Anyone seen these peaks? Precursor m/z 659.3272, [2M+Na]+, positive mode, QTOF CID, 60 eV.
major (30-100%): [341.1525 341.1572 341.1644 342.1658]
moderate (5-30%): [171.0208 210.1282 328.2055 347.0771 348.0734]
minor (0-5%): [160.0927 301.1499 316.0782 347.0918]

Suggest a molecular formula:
C16H22N4O3
Predicted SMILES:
CNC(=O)C1(COC)CCCN1C(=O)c1cnc(C2CC2)nc1
Name:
1-(2-cyclopropylpyrimidine-5-carbonyl)-2-(methoxymethyl)-N-methylpyrrolidine-2-carboxamide
